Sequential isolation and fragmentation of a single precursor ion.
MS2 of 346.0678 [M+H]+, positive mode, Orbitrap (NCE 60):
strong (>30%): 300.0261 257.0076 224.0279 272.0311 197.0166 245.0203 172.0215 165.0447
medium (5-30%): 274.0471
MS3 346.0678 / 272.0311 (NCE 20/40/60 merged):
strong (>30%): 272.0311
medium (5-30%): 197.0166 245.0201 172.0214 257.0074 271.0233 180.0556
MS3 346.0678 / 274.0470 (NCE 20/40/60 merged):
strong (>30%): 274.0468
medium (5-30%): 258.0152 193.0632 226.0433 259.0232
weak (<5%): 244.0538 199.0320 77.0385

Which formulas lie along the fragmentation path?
C16H16N3O2S2+, minus C3H6O2 gives C13H10N3S2+
C16H16N3O2S2+, minus C3H4O2 gives C13H12N3S2+
formula: C16H15N3O2S2
smiles: CCOC(=O)c1sc2nc(SC)nc(-c3ccccc3)c2c1N
